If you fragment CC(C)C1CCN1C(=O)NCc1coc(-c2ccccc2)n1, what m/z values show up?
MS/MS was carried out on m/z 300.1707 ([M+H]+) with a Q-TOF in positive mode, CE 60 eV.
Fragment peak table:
m/z 77.0390 (I 152) C6H5+ / m/z 84.0811 (I 42) C5H10N+ / m/z 103.0547 (I 1000) / m/z 130.0658 (I 83) C9H8N+
